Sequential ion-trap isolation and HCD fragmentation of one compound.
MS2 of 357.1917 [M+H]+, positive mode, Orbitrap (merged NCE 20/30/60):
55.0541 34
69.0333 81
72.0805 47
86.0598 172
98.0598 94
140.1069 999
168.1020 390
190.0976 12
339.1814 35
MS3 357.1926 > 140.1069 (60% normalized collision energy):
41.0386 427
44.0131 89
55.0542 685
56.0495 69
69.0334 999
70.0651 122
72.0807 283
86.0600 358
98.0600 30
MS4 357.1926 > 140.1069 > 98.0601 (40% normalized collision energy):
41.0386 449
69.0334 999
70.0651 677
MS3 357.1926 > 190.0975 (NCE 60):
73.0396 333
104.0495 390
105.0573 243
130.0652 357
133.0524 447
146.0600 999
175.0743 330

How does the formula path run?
C19H25N4O3+ -(C11H11N3O2)-> C8H14NO+ -(C3H6)-> C5H8NO+
C19H25N4O3+ -(C9H13NO2)-> C10H12N3O+
formula: C19H24N4O3
smiles: COc1ccccc1-c1cc(NC(=O)C(C(C)C)N2CCCC2=O)n[nH]1
